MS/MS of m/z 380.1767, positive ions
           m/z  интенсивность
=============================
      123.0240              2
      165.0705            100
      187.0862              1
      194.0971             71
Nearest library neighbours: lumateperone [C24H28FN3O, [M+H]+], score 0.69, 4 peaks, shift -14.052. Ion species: [M+H]+. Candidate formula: C22H22FN3O2. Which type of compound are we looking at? Organooxygen compounds / Carbonyl compounds. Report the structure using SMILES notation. O=C(CCCN1CC=C(n2c(=O)[nH]c3ccccc32)CC1)c1ccc(F)cc1. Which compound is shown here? droperidol. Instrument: Orbitrap ID-X. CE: NCE 30.
